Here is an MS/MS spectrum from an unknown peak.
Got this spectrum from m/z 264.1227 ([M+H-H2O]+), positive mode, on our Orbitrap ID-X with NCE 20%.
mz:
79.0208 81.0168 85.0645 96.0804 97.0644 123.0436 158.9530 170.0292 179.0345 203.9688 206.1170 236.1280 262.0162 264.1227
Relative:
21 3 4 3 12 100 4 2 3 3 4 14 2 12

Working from [M+H-H2O]+: M = 264.1227 + 17.0033 = 281.1260 Da.
Tolerance 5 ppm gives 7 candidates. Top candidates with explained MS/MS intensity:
C12H21F2NO2S -0.4 ppm, 32%
C14H19NO5 -1.2 ppm, 80%
C9H20ClN5O3 +1.9 ppm, 20%
C8H20N5O4P +2.5 ppm, 70%
The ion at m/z 179.0345 discriminates the candidates: C14H19NO5 gives C9H7O4+, while C8H20N5O4P offers no subformula.
C14H19NO5 (-1.2 ppm, RDBE 6) gives the best fit to the product ions.
MS2 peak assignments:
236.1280 C13H18NO3+, loss of carbon monoxide (CO)
206.1170 C12H16NO2+, loss of C2H2O2
179.0345 C9H7O4+, loss of C5H11N
123.0436 C7H7O2+, loss of C7H11NO2
97.0644 C6H9O+, loss of C8H9NO3
85.0645 C5H9O+, loss of C9H9NO3
Conclusion: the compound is Cc1cc(C(=O)NCC2(C(=O)O)CCOCC2)c(C)o1, formula C14H19NO5.
